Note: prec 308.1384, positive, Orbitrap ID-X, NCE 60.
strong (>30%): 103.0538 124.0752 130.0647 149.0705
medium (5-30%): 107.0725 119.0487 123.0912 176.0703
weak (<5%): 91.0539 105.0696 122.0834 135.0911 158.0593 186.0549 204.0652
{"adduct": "[M+H]+", "candidate_formulas": "C8H15F2N9O2 (-1.8 ppm), C18H17N3O2 (-3.1 ppm), C11H22F4NO2P (-4.2 ppm); 16 CHNOPSFCl formulas within 5 ppm", "formula": "C18H17N3O2", "precursor_ion": "C18H18N3O2+", "fragments": "158.0593 C10H8NO+, 149.0705 C8H9N2O+, 130.0647 C9H8N+, 123.0912 C7H11N2+, 107.0725 C7H9N+", "smiles": "Cc1ccc(-c2ocnc2C(=O)Nc2cc(C)nc(C)c2)cc1"}
